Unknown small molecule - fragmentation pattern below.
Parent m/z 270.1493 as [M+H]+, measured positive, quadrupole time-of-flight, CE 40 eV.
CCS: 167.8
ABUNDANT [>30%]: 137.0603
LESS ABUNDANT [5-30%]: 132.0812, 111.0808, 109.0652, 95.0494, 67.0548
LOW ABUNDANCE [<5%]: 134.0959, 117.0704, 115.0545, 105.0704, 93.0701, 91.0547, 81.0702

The [M+H]+ assignment implies a neutral mass of 270.1493 - 1.0073 = 269.1420 Da.
Got 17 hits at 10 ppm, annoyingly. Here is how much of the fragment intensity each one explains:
C9H21ClFN5O +0.6 ppm, 62%
C17H19NO2 +1.7 ppm, 99%
C14H20FNO3 -2.6 ppm, 98%
C7H17F2N7O2 +3.1 ppm, 81%
Parsimony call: C17H19NO2 (+1.7 ppm, RDBE 9) beats C14H20FNO3, which covers the fragments equally but needs more heteroatom kinds.
Interpreting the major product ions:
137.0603 C8H9O2+, loss of C9H11N
132.0812 C9H10N+, loss of C8H10O2
111.0808 C7H11O+, loss of C10H9NO
109.0652 C7H9O+, loss of C10H11NO
95.0494 C6H7O+, loss of C11H13NO
67.0548 C5H7+, loss of C12H13NO2
Fragment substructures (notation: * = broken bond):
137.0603 *C(=O)c1c(C)oc(C)c1C
132.0812 *Nc1ccc2c(c1)CCC2
111.0808 *c1c(C)oc(C)c1C
109.0652 *c1c(C)oc(C)c1C
Candidate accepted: Cc1oc(C)c(C(=O)Nc2ccc3c(c2)CCC3)c1C, C17H19NO2.
